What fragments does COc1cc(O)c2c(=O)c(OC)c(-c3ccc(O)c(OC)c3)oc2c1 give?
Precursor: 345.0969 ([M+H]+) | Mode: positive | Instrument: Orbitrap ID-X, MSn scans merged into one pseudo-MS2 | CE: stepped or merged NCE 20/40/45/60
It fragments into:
mass/charge	intensity
345.097	100
315.051	47
330.074	32
287.056	25
259.060	25
231.066	14
216.042	7
188.047	5
329.066	5
203.071	3
244.037	3
272.032	3
314.043	2
